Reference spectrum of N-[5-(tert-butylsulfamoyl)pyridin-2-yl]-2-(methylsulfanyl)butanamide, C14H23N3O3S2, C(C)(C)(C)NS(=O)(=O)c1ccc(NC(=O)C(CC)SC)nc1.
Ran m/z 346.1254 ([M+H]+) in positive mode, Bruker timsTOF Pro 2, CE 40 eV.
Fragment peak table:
strong, 30-100%	89.0422 [C4H9S+]; 174.0337
medium, 5-30%	176.0303; 200.0129; 214.0659 [C8H12N3O2S+]; 242.0595 [C9H12N3O3S+]
weak, 0-5%	91.0380; 157.0068 [C5H5N2O2S+]
